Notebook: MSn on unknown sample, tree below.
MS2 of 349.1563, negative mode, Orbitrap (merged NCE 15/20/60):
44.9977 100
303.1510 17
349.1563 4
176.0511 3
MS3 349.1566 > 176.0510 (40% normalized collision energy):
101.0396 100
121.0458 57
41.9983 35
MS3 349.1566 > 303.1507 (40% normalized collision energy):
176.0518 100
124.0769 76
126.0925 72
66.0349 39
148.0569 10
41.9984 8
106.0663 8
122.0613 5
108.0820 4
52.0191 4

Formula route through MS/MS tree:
C18H22FN2O4- -(CH2O2)-> C17H20FN2O2-
Question: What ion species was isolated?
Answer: [M+HCOO]-
Question: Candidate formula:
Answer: C17H21FN2O2
Question: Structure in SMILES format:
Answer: C1CC2C(CO)CC1N2C(=O)NC1CC1c1cccc(F)c1
